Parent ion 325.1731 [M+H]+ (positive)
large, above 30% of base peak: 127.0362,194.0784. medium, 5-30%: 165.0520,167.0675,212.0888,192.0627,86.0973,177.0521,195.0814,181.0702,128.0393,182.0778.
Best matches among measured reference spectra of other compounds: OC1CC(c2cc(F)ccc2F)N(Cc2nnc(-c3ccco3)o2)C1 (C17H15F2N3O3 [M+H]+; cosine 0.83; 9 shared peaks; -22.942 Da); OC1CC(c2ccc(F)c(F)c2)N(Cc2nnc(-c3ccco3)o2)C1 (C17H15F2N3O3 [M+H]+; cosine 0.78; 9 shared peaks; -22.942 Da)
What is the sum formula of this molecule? C17H22F2N2O2
Which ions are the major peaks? 212.0888 C11H12F2NO+; 194.0784 C11H10F2N+; 192.0627 C11H8F2N+; 177.0521 C11H7F2+; 167.0675 C10H9F2+; 165.0520 C10H7F2+; 127.0362 C7H5F2+; 86.0973 C5H12N+
Neutral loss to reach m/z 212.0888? C6H11NO
Enter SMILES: O=C(CN1CC(O)CC1c1ccc(F)c(F)c1)NCC1CCC1
MS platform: Bruker timsTOF Pro 2
Which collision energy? 40 eV
CCS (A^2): 178.3
